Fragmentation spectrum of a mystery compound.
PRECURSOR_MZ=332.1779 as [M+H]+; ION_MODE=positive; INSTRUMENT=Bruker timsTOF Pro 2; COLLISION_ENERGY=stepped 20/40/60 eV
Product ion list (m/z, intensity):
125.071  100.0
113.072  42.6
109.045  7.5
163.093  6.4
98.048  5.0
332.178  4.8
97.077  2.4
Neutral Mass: 331.1696
Formula: C18H22FN3O2
Rdbe: 9
Smiles: COc1nn(C)cc1CNC(=O)C1(c2ccc(F)cc2)CCCC1
